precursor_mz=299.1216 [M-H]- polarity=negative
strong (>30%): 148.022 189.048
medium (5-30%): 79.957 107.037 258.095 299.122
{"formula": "C17H20N2OS", "fragments": "258.095 C15H16NOS-, 189.048 C10H9N2S-", "rdbe": "9", "smiles": "O=C(Nc1cccc(-c2csc(C)n2)c1)C1CCCCC1", "instrument": "Orbitrap ID-X", "collision_energy": "NCE 60%"}
